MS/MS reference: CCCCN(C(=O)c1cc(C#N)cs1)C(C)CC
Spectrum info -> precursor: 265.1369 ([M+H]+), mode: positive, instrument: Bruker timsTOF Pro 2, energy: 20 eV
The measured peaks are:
ms2 = {110.0062: 3, 135.0015: 7, 135.9857: 11, 153.0123: 100, 209.0749: 90, 265.1366: 16}
